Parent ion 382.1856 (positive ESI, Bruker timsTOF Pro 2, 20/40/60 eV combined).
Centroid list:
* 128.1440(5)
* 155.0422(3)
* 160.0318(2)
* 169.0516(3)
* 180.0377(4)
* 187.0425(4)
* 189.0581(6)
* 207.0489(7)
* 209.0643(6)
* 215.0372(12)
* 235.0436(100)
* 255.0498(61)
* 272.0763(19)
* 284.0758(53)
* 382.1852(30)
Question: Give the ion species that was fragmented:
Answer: [M+H]+
Question: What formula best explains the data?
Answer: C18H22F3N5O
Question: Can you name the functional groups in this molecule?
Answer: urea; pyridine; pyrazole; trifluoromethyl
Question: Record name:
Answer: 3,3-dimethyl-2-(propan-2-yl)-N-{1-[3-(trifluoromethyl)pyridin-2-yl]-1H-pyrazol-3-yl}azetidine-1-carboxamide
Question: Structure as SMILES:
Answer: CC(C)C1N(C(=O)Nc2ccn(-c3ncccc3C(F)(F)F)n2)CC1(C)C
